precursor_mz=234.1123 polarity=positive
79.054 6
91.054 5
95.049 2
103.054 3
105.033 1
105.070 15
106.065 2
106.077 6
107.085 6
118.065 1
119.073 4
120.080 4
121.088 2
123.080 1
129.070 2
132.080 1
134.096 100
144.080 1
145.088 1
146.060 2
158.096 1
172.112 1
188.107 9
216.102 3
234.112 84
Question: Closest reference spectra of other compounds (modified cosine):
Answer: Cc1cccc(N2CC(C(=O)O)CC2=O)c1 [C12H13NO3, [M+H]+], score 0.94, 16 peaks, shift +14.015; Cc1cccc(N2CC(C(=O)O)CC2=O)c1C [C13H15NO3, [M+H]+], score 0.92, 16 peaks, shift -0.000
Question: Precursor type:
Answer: [M+H]+
Question: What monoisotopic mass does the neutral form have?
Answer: 233.1052
Question: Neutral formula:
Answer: C13H15NO3
Question: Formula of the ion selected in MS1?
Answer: C13H16NO3+
Question: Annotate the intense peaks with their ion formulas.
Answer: 188.107 C12H14NO+; 134.096 C9H12N+; 120.080 C8H10N+; 119.073 C8H9N+; 107.085 C8H11+; 106.077 C8H10+; 105.070 C8H9+; 91.054 C7H7+
Question: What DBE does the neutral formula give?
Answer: 7
Question: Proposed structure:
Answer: c1cc(N2CC(C(=O)O)CC2=O)cc(C)c1C
Question: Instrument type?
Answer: Orbitrap ID-X
Question: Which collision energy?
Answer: NCE 20/30/45/60 merged
